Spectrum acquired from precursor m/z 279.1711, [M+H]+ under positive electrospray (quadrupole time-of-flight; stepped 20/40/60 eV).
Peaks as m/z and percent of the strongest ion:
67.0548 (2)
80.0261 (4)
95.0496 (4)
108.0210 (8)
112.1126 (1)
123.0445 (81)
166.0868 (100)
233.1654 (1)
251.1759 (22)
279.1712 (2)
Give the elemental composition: C15H22N2O3
Compound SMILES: CCc1occc1C(=O)N1CCNC(=O)C1CC(C)C
